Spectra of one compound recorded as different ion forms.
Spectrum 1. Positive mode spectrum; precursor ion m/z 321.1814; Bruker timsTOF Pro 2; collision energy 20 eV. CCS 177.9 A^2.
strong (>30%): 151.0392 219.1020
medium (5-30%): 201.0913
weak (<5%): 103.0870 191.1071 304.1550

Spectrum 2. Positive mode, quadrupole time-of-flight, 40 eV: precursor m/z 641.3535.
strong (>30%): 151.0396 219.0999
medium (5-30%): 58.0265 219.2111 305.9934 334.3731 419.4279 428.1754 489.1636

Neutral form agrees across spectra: 320.1741 from 321.1814 as [M+H]+, 320.1731 from 641.3535 as [2M+H]+.
Write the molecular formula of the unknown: C17H24N2O4. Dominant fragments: from the [2M+H]+ precursor, 219.0999 C13H15O3+; 151.0396 C8H7O3+. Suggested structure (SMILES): COc1ccc(C(=O)N(C)CCC(N)=O)c(OC2CCCC2)c1.
